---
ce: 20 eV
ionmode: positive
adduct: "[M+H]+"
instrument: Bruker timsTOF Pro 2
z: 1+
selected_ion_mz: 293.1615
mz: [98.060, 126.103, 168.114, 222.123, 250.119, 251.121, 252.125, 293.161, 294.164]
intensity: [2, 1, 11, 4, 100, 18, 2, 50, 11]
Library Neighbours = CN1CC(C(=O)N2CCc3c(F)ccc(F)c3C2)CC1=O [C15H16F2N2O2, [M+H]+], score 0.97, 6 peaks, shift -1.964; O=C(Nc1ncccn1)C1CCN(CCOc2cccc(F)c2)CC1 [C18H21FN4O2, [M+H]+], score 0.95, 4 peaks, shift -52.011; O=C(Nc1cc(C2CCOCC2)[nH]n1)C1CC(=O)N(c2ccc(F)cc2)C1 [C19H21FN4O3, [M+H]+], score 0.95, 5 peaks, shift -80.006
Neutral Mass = 292.1535
Formula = C14H20N4O3
Smiles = Cc1nc(C2CCN(C(=O)C3CC(=O)N(C)C3)CC2)no1
